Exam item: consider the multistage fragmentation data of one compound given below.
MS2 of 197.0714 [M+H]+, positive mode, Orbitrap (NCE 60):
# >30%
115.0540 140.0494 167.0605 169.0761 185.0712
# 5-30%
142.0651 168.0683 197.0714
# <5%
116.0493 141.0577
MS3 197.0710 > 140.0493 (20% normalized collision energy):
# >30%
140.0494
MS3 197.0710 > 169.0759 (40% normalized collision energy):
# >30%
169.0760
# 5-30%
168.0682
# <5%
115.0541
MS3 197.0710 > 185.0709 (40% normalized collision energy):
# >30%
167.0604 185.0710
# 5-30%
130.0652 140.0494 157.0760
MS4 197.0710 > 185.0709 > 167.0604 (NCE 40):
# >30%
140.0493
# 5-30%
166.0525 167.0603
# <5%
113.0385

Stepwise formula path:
C12H9N2O+ -(C2H3NO)-> C10H6N+
C12H9N2O+ -(CO)-> C11H9N2+
C12H9N2O+ -(C)-> C11H9N2O+ -(H2O)-> C11H7N2+
1. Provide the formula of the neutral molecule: C12H8N2O
2. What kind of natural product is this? Alkaloids; Tryptophan alkaloids
3. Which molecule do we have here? 9H-pyrido[3,4-b]indole-1-carbaldehyde
4. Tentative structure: n1ccc2c([nH]c3ccccc32)c1C=O
